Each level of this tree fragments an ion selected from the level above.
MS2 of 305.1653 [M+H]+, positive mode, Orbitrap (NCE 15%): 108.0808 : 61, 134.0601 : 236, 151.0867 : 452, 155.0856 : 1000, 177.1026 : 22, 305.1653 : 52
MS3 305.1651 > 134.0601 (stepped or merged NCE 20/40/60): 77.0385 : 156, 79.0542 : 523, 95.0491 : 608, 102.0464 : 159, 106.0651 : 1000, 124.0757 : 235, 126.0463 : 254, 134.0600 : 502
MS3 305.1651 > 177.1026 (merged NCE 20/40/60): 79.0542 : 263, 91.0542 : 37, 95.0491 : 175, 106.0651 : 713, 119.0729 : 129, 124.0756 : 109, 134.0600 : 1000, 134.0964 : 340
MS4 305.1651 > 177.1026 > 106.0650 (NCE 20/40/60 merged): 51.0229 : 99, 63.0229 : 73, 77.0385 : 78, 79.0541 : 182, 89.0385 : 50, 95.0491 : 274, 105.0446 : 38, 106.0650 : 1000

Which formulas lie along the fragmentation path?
C20H21N2O+ -(C12H13N)-> C8H8NO+
C20H21N2O+ -(C10H8)-> C10H13N2O+ -(C3H5NO)-> C7H8N+
Formula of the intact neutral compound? C20H20N2O. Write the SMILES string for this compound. Cc1ccc(N)cc1C(=O)NC(C)c1cccc2ccccc12.
